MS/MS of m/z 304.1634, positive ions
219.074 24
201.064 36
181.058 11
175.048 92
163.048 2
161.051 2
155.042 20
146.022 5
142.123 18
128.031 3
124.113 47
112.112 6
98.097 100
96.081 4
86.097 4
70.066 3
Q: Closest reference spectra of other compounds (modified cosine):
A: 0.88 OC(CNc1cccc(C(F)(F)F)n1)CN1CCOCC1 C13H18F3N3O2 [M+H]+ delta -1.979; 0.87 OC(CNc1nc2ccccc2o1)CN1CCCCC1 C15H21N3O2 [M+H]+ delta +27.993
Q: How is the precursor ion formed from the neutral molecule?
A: [M+H]+
Q: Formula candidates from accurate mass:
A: C14H20F3N3O (+0.9 ppm), C8H22FN5O6 (+2.3 ppm), C10H22N7O2P (-3.7 ppm), C14H26ClN3S (+8.3 ppm); 20 CHNOPSFCl formulas within 10 ppm
Q: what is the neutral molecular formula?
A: C14H20F3N3O
Q: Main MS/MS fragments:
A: 219.074 C9H10F3N2O+; 201.064 C9H8F3N2+; 175.048 C7H6F3N2+; 124.113 C8H14N+; 98.097 C6H12N+
Q: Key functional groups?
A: alcohol, tertiary amine, pyridine, piperidine, trifluoromethyl
Q: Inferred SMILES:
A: OC(CNc1cccc(C(F)(F)F)n1)CN1CCCCC1
Q: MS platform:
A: Bruker timsTOF Pro 2
Q: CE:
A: 40 eV
Q: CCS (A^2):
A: 165.3
